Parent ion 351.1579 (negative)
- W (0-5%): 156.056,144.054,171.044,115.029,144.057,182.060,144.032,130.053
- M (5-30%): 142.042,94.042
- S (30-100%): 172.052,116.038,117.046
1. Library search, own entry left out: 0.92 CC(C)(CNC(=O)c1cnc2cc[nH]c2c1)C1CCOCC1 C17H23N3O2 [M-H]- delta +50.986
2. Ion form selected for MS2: [M-H]-
3. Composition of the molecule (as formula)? C18H20N6O2
4. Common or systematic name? N-{[(2R,4R)-4-methoxy-1-(pyrimidin-4-yl)pyrrolidin-2-yl]methyl}-1H-indazole-5-carboxamide
5. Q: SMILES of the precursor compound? c1(N2CC(OC)CC2CNC(=O)c2ccc3[nH]ncc3c2)ccncn1
6. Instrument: Bruker timsTOF Pro 2
7. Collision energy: 60 eV
8. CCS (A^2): 196.2
